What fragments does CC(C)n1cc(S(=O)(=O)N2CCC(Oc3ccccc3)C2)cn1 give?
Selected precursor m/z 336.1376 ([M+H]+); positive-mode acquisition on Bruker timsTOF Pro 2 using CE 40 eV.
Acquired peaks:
[130.992,100.0],[70.067,23.4],[173.039,17.3],[200.049,5.6],[83.025,5.3],[95.050,2.8],[93.034,2.7],[160.019,2.2],[164.108,2.1]
